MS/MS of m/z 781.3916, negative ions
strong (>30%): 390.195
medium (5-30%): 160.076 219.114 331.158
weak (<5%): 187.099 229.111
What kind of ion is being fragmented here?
[2M-H]-
Elemental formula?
C22H25N5O2
MS2 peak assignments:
390.195 C22H24N5O2-; 331.158 C20H19N4O-; 219.114 C12H15N2O2-; 187.099 C10H11N4-; 160.076 C10H10NO-
Sum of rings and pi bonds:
13
Which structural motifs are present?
amide, benzene ring
Resolved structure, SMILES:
c1ccccc1C(NC(=O)CC(NC(C)=O)c1ccc(C)cc1)c1n[nH]c(C)n1
What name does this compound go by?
3-acetamido-N-[(5-methyl-1H-1,2,4-triazol-3-yl)(phenyl)methyl]-3-(4-methylphenyl)propanamide
Instrument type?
Bruker timsTOF Pro 2
Which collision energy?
stepped 20/40/60 eV
Collision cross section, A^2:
281.1
